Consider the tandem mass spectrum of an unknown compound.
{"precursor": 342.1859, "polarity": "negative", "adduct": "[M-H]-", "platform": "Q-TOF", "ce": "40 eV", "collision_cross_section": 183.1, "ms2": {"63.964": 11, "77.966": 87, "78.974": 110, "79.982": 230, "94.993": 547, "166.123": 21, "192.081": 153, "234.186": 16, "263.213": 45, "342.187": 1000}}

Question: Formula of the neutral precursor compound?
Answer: C16H29N3O3S
Question: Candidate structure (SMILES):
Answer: NS(=O)(=O)NCC1CCCN(C(=O)C2CC2C2CCCCC2)C1
